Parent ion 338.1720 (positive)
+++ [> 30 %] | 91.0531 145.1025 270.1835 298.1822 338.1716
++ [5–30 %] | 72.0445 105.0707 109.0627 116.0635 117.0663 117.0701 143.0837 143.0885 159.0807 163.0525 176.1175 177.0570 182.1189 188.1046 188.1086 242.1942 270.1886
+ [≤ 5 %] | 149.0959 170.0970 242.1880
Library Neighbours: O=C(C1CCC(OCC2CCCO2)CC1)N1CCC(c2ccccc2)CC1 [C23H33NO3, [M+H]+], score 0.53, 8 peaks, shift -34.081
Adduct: [M+Na]+
Candidate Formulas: C14H26ClN5O (+0.6 ppm), C19H25NO3 (-2.1 ppm), C12H22FN7O2 (+2.8 ppm), C13H27F2NO5 (-9.4 ppm); 20 CHNOPSFCl formulas within 10 ppm
Formula: C19H25NO3
Fragments: 298.1822 C19H24NO2+, 270.1886 C18H24NO+, 188.1046 C10H15NNaO+, 145.1025 C11H13+, 117.0701 C9H9+, 116.0635 C9H8+, 109.0627 C5H10NaO+, 72.0445 C3H6NO+
Smiles: O=C(O)C1CCC(C(=O)N2CCC(Cc3ccccc3)C2)CC1
Instrument: Bruker timsTOF Pro 2
Collision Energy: stepped 20/40/60 eV
Ccs: 190.0
